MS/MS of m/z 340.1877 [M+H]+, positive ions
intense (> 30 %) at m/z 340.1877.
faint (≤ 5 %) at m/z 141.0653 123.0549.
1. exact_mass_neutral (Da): 339.1808
2. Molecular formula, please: C17H21N7O
3. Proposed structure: CCn1ccc(C(=O)N2CCCN(c3nnc4ccccn34)CC2)n1
4. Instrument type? Orbitrap ID-X
5. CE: 20% (normalized)
